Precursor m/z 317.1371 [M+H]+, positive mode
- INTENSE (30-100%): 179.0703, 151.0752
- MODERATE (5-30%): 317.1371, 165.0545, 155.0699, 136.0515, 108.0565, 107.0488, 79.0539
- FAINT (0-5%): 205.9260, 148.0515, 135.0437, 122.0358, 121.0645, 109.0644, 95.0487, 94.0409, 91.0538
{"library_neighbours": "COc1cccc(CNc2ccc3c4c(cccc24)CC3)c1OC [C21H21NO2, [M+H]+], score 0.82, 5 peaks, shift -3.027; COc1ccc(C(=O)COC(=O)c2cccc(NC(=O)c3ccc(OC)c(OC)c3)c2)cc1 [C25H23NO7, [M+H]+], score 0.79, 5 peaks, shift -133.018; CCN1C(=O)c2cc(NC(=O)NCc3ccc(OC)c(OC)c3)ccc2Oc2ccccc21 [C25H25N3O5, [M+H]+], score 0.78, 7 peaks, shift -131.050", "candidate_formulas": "C12H21N4O4P (-0.7 ppm), C11H17FN6O4 (+0.9 ppm), C11H25O8P (+3.5 ppm), C18H20O5 (-4.0 ppm); 24 CHNOPSFCl formulas within 5 ppm", "formula": "C18H20O5", "fragments": "179.0703 C10H11O3+; 165.0545 C9H9O3+; 151.0752 C9H11O2+; 136.0515 C8H8O2+; 108.0565 C7H8O+; 107.0488 C7H7O+; 91.0538 C7H7+; 79.0539 C6H7+", "smiles": "COc1ccc(CC(=O)c2ccc(OC)c(OC)c2)cc1OC", "instrument": "Orbitrap ID-X", "collision_energy": "stepped or merged NCE 20/30/60"}
